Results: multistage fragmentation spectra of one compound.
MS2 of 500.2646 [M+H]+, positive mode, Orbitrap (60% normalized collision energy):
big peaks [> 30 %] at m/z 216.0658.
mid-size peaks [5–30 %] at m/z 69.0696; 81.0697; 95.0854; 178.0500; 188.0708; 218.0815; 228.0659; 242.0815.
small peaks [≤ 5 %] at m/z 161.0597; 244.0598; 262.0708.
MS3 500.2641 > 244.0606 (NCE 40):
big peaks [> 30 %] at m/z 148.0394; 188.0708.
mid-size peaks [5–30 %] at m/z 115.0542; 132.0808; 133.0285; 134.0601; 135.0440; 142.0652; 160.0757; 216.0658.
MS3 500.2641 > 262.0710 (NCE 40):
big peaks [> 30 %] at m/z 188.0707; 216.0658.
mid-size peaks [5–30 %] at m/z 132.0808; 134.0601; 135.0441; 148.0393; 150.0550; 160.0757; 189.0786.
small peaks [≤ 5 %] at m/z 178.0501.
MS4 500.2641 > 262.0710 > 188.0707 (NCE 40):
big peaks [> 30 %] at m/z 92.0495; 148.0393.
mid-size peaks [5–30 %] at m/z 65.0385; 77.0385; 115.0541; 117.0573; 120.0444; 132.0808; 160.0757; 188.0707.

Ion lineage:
C28H38NO7+ -(C15H28O3)-> C13H10NO4+
C28H38NO7+ -(C15H26O2)-> C13H12NO5+ -(C2H2O3)-> C11H10NO2+
FORMULA: C28H37NO7
SMILES: CC(C)=CCCC(C)=CCCC(C)=CCc1c(O)cc2c(c1O)CN(C(CCC(=O)O)C(=O)O)C2=O
NAME: 2-[5,7-dihydroxy-3-oxo-6-[(2E,6E)-3,7,11-trimethyldodeca-2,6,10-trienyl]-1H-isoindol-2-yl]pentanedioic acid
